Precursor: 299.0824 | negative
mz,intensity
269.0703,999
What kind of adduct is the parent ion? [M-H]-. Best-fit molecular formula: C14H12F4N2O. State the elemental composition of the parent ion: C14H11F4N2O-. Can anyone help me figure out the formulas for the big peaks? 269.0703 C13H9F4N2-. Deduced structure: OCC(Nc1ccc(C(F)(F)F)cn1)c1cccc(F)c1. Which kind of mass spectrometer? Bruker timsTOF Pro 2. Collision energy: 20 eV. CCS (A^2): 175.4.
